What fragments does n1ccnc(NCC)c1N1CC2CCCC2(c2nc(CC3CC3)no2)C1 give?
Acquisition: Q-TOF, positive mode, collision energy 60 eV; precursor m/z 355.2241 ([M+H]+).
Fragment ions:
Tall (over 30%): [79.054 [C6H7+] 81.045 [C4H5N2+] 81.070 [C6H9+] 108.056 [C5H6N3+] 121.051 [C5H5N4+] 134.062 [C8H8NO+] 135.067 [C6H7N4+] 149.082 [C7H9N4+]]
